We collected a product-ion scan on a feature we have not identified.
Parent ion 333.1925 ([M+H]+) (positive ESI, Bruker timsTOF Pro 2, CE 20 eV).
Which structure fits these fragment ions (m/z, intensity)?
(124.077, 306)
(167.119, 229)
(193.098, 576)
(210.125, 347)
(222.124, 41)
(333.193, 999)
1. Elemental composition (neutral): C17H24N4O3
2. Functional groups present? amide; imidazole
3. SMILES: CCc1nc(C)c(CNC(=O)C2CCCOC2c2nccn2C)o1
